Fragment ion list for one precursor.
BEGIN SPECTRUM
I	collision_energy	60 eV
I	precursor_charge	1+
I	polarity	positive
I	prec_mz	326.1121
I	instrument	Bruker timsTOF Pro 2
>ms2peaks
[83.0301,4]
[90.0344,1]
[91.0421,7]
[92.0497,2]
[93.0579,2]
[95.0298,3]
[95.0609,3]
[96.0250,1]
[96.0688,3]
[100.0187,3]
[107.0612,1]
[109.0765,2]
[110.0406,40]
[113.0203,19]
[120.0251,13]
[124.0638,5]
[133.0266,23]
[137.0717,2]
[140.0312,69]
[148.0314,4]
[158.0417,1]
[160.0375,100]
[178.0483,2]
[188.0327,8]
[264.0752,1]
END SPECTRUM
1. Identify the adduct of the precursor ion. [M+H]+
2. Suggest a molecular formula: C15H14F3N3O2
3. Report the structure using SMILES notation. COc1ncc(C)cc1NC(=O)c1ccc(C(F)(F)F)nc1C
